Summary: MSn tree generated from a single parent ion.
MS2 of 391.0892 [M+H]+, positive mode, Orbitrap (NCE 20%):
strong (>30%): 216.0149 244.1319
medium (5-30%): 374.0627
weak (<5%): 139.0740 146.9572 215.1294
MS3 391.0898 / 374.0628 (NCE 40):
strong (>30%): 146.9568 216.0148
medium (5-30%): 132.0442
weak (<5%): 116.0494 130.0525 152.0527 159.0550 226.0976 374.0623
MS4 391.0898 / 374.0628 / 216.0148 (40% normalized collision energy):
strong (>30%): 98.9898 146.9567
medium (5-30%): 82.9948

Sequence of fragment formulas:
C17H19N4O3S2+, minus H3N gives C17H16N3O3S2+, minus C9H6N2O gives C8H10NO2S2+
FORMULA: C17H18N4O3S2
SMILES: NCc1ccc(-c2noc(C3CCCN3S(=O)(=O)c3cccs3)n2)cc1
